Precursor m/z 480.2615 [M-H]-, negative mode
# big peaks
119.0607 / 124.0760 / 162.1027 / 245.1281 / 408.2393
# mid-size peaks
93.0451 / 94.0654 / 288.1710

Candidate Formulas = C26H35N5O4 (-0.3 ppm), C16H39ClF3N9S (-0.4 ppm), C22H39F3N3O3P (+1.4 ppm); 53 CHNOPSFCl formulas within 5 ppm
Formula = C26H35N5O4
Fragments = 408.2393 C23H30N5O2-, 288.1710 C16H22N3O2-
Smiles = CCOC(=O)c1[nH]c(C)c(C(=O)N2CCC(CC(=O)N3CCN(c4ccccn4)CC3)CC2)c1C
Instrument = Orbitrap ID-X
Collision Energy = NCE 60
